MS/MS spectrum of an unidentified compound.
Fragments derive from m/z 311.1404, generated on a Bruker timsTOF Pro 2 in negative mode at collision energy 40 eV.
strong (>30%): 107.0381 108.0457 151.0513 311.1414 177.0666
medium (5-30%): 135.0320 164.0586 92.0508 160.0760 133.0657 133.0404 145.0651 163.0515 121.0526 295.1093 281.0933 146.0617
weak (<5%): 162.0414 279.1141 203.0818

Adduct [M-H]- -> M = 311.1404 + 1.0073 = 312.1477 Da
37 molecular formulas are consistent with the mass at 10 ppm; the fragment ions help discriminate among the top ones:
C18H20N2O3 +0.9 ppm, 100%
C11H20N8OS -1.3 ppm, 100%
C15H21FN2O4 -2.8 ppm, 100%
C13H21ClN6O +3.7 ppm, 100%
C12H21N6O2P +4.2 ppm, 100%
Tie-break: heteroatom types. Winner C18H20N2O3 (+0.9 ppm, RDBE 10); runner-up C11H20N8OS needs more element kinds.
Sub-formulas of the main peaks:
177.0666 C9H9N2O2-, loss of C9H10O
151.0513 C7H7N2O2-, loss of C11H12O
135.0320 C7H5NO2-, loss of C11H14NO
108.0457 C6H6NO-, loss of C12H13NO2
107.0381 C6H5NO-, loss of C12H14NO2
Bond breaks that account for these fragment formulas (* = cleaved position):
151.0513 *N(*)C(=O)c1cncc(C)c1O
135.0320 *C(=O)c1cncc(C)c1O
108.0457 *c1cncc(C)c1O
107.0381 *c1cncc(C)c1O
Confirmed: COc1ccccc1C1CCN(C(=O)c2cncc(C)c2O)C1 (C18H20N2O3).
